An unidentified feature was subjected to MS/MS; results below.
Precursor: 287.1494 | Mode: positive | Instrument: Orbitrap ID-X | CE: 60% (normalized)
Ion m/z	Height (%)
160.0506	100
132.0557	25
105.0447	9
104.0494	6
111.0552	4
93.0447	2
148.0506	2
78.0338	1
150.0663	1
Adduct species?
[M+H]+
Empirical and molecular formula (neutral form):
C15H18N4O2
Identify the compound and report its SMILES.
CC1(C)OCC2CC21NC(=O)c1cnn2ccc(N)cc12
Which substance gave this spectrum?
5-amino-N-{2,2-dimethyl-3-oxabicyclo[3.1.0]hexan-1-yl}pyrazolo[1,5-a]pyridine-3-carboxamide
